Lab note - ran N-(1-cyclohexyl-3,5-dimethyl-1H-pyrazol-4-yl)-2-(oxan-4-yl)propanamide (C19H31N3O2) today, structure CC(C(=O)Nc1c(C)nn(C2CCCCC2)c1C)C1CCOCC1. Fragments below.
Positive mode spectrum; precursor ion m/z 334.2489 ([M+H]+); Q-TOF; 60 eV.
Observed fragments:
peak_mz 67.0548 rel_int 125 assignment C5H7+ / peak_mz 68.0499 rel_int 52 assignment C4H6N+ / peak_mz 69.0702 rel_int 66 assignment C5H9+ /
peak_mz 83.0496 rel_int 560 assignment C5H7O+ / peak_mz 83.0858 rel_int 83 assignment C6H11+ / peak_mz 93.0704 rel_int 55 assignment C7H9+ /
peak_mz 95.0609 rel_int 1000 assignment C5H7N2+ / peak_mz 95.0862 rel_int 163 assignment C7H11+ / peak_mz 97.0650 rel_int 201 assignment C6H9O+ /
peak_mz 110.0717 rel_int 907 assignment C5H8N3+ / peak_mz 112.0875 rel_int 542 assignment C5H10N3+ / peak_mz 138.0666 rel_int 197 assignment C6H8N3O+
Ion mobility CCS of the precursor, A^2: 192.2
